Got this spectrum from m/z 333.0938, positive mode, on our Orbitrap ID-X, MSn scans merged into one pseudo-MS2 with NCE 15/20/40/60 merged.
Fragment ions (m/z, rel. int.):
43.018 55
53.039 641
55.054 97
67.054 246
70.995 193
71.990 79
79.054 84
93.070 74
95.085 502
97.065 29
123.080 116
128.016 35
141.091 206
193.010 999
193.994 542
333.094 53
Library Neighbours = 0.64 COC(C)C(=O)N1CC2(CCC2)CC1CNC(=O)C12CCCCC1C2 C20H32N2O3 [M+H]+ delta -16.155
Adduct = [M+H]+
Candidate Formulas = C13H20N2O4S2 (+0.2 ppm), C11H22FO6PS (+2.0 ppm), C10H21O10P (-2.1 ppm); 41 CHNOPSFCl formulas within 5 ppm
Formula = C13H20N2O4S2
Groups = amide; sulfonamide; thiazole
Smiles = c1(C)sc(S(=O)(=O)NC(=O)CCC2CCOCC2)nc1C
